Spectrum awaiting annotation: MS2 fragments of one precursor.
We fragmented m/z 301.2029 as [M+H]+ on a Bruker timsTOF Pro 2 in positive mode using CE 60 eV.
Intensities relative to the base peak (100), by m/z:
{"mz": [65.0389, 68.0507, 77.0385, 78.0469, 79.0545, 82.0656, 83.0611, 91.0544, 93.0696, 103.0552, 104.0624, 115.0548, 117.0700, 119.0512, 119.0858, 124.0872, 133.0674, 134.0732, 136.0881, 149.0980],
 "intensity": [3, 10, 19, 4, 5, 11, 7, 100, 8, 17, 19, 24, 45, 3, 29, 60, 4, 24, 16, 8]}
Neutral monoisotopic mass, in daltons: 300.1950. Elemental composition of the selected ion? C17H25N4O+. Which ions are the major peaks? 124.0872 C6H10N3+; 117.0700 C9H9+; 91.0544 C7H7+. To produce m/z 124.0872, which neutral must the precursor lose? C11H15NO. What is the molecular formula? C17H24N4O. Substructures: methoxy, secondary amine, benzene ring. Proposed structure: C1CC1c1nnc(CNC(C)c2cc(C)ccc2OC)n1C.
